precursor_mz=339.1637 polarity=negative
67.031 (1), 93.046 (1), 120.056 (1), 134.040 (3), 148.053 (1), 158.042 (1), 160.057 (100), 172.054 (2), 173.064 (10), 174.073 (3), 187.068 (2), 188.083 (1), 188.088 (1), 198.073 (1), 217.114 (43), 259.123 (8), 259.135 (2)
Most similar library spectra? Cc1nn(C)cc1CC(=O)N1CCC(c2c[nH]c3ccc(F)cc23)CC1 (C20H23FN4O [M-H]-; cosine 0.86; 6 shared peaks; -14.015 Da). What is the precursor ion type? [M-H]-. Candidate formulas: C16H22F2N4O2 (-0.3 ppm), C19H21FN4O (+3.0 ppm), C14H28O9 (-6.9 ppm), C12H18F2N10 (+7.6 ppm); 41 CHNOPSFCl formulas within 10 ppm. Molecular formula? C19H21FN4O. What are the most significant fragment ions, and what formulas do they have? 217.114 C13H14FN2-, 174.073 C11H9FN-, 173.064 C11H8FN-, 160.057 C10H7FN-. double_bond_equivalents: 11. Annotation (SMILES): O=C(CCc1c[nH]cn1)N1CCC(c2c[nH]c3cc(F)ccc23)CC1. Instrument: Bruker timsTOF Pro 2. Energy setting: 60 eV. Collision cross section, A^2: 188.6.
